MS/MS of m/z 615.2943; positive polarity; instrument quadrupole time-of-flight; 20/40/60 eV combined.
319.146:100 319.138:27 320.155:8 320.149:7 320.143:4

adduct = [2M+Na]+
formula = C15H21FN2O3
